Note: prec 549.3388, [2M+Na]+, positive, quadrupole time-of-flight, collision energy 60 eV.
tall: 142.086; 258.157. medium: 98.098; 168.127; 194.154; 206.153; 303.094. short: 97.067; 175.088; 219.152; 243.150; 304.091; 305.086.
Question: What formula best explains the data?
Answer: C13H21N5O
Question: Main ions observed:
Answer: 194.154 C12H20NO+; 98.098 C6H12N+
Question: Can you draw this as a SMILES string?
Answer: CC(C(=O)N1CCCCC1Cc1nn[nH]n1)C1CC1
